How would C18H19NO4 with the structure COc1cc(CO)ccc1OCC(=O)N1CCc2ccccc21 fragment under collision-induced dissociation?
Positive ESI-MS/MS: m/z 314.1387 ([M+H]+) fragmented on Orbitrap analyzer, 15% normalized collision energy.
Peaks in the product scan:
strong (>30%): 314.1387 [C18H20NO4+] 161.0836 [C10H11NO+]
medium (5-30%): 296.1284 [C18H18NO3+] 160.0757 [C10H10NO+] 132.0808 [C9H10N+] 177.0547 [C10H9O3+] 284.1283 [C17H18NO3+] 137.0597 [C8H9O2+] 252.1019 [C16H14NO2+] 118.0651 [C8H8N+]
weak (<5%): 120.0807 [C8H10N+] 167.0704 [C9H11O3+]
